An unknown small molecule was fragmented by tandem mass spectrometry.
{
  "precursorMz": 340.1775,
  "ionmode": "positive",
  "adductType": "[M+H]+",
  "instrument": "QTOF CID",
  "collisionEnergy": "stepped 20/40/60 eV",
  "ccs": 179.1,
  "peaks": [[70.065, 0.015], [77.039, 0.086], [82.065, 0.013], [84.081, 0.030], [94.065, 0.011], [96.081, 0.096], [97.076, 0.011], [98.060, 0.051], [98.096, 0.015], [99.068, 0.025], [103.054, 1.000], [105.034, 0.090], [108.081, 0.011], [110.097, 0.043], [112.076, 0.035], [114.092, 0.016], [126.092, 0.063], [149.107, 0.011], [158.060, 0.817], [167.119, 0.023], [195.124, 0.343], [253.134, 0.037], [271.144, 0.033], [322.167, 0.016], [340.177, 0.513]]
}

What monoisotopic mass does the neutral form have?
339.1695
Write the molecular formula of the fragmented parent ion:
C18H22N5O2+
Q: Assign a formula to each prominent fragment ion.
195.124 C9H15N4O+; 158.060 C10H8NO+; 126.092 C7H12NO+; 96.081 C6H10N+; 77.039 C6H5+
Deduce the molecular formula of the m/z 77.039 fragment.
C6H5+
Anyone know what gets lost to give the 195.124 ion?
C9H7NO
Notable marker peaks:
84.081 = tetrahydropyridinium (piperidine type); 77.039 = phenyl
Formula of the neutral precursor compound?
C18H21N5O2
Sum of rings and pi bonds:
11
Detected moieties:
alcohol, tertiary amine, benzene ring, piperidine
Q: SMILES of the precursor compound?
C1(O)(Cn2ccnn2)CCCN(Cc2ncc(-c3ccccc3)o2)C1
Name:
1-[(5-phenyl-1,3-oxazol-2-yl)methyl]-3-[(1H-1,2,3-triazol-1-yl)methyl]piperidin-3-ol
